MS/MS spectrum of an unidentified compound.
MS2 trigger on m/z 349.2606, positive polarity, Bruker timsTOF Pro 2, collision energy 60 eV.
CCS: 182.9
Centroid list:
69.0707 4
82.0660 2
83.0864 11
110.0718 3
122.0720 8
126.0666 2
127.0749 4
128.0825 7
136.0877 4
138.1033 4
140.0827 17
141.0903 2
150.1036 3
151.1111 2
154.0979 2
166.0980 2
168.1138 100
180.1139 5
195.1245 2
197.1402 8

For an [M+H]+ ion, the uncharged species has mass 349.2606 - 1.0073 = 348.2533 Da.
At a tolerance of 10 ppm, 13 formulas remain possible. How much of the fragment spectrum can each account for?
C12H32N10S +0.3 ppm, 92%
C16H33FN4O3 -1.0 ppm, 89%
C19H32N4O2 +2.3 ppm, 100%
C17H37N2O3P -2.5 ppm, 99%
C12H29FN10O +6.7 ppm, 95%
Fragments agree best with C19H32N4O2, which has 6 rings plus double bonds and a +2.3 ppm error.
Product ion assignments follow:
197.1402 C9H17N4O+, loss of C10H16O
180.1139 C9H14N3O+, loss of C10H19NO
168.1138 C8H14N3O+, loss of C11H19NO
140.0827 C6H10N3O+, loss of C13H23NO
138.1033 C7H12N3+, loss of C12H21NO2
128.0825 C5H10N3O+, loss of C14H23NO
122.0720 C6H8N3+, loss of C13H25NO2
83.0864 C6H11+, loss of C13H22N4O2
69.0707 C5H9+, loss of C14H24N4O2
The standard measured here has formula C19H32N4O2 and structure CC(C)CC1(C(=O)N2CCCC(c3nnc(CO)n3C)C2)CCCC1.
